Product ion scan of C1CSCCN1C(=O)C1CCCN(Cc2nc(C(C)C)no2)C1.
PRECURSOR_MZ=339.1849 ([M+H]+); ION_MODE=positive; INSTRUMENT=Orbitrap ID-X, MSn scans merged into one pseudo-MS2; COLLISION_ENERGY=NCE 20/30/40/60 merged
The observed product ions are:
53.0385 4 C4H5+
70.0287 5 C3H4NO+
70.0650 9 C4H8N+
81.0334 6 C5H5O+
87.0262 4 C4H7S+
88.0215 7 C3H6NS+
96.0807 8 C6H10N+
98.0963 16 C6H12N+
104.0527 3 C4H10NS+
116.0527 16 C5H10NS+
124.0756 4 C7H10NO+
126.0912 9 C7H12NO+
130.0320 5 C5H8NOS+
184.0790 17 C9H14NOS+
227.1213 100 C11H19N2OS+
339.1843 20 C16H27N4O2S+
